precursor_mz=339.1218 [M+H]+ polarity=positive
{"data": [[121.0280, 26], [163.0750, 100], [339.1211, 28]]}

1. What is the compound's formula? C20H18O5
2. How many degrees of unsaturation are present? 12
3. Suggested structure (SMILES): Cc1cc(=O)oc2cc(OC(=O)c3ccc(OC(C)C)cc3)ccc12
4. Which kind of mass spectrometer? Orbitrap ID-X
5. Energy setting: NCE 20%
